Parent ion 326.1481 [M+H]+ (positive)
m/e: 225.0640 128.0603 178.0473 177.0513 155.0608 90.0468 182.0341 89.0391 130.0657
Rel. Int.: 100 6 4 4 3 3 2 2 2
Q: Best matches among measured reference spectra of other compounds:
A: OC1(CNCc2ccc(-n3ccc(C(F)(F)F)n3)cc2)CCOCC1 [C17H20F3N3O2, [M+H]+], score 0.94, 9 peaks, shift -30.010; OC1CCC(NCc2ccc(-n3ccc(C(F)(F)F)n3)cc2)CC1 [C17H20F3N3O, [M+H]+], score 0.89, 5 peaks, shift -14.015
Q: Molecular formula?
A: C16H18F3N3O
Q: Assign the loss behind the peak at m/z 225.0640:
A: C5H11NO
Q: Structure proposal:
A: C1COCCC1NCc1ccc(-n2ccc(C(F)(F)F)n2)cc1
Q: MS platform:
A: Bruker timsTOF Pro 2
Q: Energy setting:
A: stepped 20/40/60 eV
Q: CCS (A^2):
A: 184.6
